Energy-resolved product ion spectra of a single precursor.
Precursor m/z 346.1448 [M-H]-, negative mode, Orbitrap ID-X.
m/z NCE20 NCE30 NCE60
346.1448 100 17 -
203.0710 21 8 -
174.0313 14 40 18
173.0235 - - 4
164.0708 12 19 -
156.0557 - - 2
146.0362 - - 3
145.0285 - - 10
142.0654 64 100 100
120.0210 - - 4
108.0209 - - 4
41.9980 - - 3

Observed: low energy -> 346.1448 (C22H20NO3-) base peak; high energy -> 142.0654 (C10H8N-) base peak.
Fragmentation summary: 203.0710 C12H11O3-, 174.0313 C10H6O3-, 164.0708 C9H10NO2-, 142.0654 C10H8N-. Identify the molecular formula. C22H21NO3. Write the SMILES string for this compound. c1ccc(NC(=O)CCC(=O)c2ccc(OCC)cc2)c2ccccc12. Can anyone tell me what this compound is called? 4-(4-ethoxyphenyl)-N-(1-naphthyl)-4-oxobutanamide.
